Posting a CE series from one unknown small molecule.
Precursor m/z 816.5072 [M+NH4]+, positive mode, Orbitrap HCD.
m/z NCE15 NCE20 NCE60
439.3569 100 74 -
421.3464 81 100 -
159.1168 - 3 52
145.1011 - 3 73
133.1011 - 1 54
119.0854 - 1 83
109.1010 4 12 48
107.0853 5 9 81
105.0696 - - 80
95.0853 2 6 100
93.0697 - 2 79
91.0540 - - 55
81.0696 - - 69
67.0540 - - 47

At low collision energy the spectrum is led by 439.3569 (C30H47O2+); at high energy, 95.0853 (C7H11+) takes over.
fragments	439.3569 C30H47O2+; 421.3464 C30H45O+; 159.1168 C12H15+; 145.1011 C11H13+; 133.1011 C10H13+; 119.0854 C9H11+; 109.1010 C8H13+; 107.0853 C8H11+
formula	C42H70O14
class	Steroidal glycosides
smiles	CC(=CCCC(CO)C1CCC2(C)C3CCC4C(C)(C)C(OC5OC(CO)C(O)C(O)C5O)CC(O)C45CC35CCC12C)COC1OC(CO)C(O)C(O)C1O
